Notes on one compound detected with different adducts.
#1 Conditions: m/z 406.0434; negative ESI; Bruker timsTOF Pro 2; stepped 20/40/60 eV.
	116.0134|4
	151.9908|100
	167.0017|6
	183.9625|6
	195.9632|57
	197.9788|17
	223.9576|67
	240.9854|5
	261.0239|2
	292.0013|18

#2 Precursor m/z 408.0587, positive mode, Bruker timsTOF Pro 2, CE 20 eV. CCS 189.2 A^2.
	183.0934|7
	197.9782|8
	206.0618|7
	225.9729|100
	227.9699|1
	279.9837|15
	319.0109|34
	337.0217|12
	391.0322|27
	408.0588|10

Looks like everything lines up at 407.0507 from 406.0434 as [M-H]-, 407.0514 from 408.0587 as [M+H]+ neutral.
FORMULA: C18H15ClFN3O3S
FRAGMENTS: from the [M-H]- precursor, 223.9576 C9H3ClNO2S-; 197.9788 C8H5ClNOS-; 195.9632 C8H3ClNOS-; 183.9625 C7H3ClNOS-; 151.9908 C7H3ClNO-
SMILES: Fc1ccc(N(CCC(N)=O)C(=O)CSc2nc3cc(Cl)ccc3o2)cc1
NAME: 3-{2-[(5-chloro-1,3-benzoxazol-2-yl)sulfanyl]-N-(4-fluorophenyl)acetamido}propanamide
